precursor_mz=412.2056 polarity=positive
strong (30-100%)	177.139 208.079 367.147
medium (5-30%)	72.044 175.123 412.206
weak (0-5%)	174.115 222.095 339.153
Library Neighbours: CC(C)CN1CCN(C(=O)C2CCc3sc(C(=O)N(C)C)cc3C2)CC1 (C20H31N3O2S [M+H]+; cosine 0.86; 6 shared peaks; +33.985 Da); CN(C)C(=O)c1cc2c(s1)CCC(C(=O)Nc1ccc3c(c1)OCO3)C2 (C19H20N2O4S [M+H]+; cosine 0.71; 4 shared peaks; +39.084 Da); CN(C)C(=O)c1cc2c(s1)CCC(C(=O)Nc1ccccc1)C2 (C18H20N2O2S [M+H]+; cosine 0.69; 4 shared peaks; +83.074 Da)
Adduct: [M+H]+
Formula: C23H29N3O2S
Smiles: Cc1cccc(N2CCN(C(=O)C3CCc4sc(C(=O)N(C)C)cc4C3)CC2)c1
Name: N,N-DIMETHYL-5-[4-(3-METHYLPHENYL)PIPERAZINE-1-CARBONYL]-4,5,6,7-TETRAHYDRO-1-BENZOTHIOPHENE-2-CARBOXAMIDE
Instrument: Orbitrap ID-X
Collision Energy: 30% (normalized)
